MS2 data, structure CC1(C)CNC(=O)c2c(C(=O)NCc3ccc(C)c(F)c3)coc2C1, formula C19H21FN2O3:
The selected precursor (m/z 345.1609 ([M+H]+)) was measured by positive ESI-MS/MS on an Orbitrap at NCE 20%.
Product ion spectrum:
123.060[63];133.101[2];205.097[4];206.081[100];223.108[13];302.155[3];345.161[88]
